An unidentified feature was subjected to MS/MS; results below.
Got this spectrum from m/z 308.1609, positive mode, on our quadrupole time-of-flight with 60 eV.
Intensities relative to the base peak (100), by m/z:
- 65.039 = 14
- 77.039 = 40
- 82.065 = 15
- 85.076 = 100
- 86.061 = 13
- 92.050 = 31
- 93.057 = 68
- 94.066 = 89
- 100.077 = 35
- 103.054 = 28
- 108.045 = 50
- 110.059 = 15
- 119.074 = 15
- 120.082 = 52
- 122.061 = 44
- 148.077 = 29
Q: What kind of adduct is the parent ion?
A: [M+H]+
Q: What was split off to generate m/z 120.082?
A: C7H12N2O4
Q: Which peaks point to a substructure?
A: 77.039 = phenyl
Q: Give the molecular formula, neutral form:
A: C15H21N3O4
Q: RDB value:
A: 7
Q: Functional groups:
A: amide; lactam; alcohol; tertiary amine; benzene ring; piperazine
Q: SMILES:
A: C(Oc1ccc(NC(C)=O)cc1)C(O)CN1CCNC(=O)C1
